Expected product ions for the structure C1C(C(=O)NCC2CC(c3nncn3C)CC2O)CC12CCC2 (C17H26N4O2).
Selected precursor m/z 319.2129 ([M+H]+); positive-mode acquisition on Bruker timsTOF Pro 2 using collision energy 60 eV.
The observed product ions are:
strong (>30%): 147.0796 162.1033
medium (5-30%): 77.0387 79.0545 84.0559 95.0860 110.0713 134.0715 146.0720 150.1027 179.1296 197.1406
CCS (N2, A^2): 181.8
